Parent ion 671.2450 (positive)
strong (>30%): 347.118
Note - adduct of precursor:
[2M+Na]+
Neutral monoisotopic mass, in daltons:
324.1274
Candidate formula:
C19H17FN2O2
Instrument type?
Bruker timsTOF Pro 2
Collision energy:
20 eV
CCS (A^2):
245.3
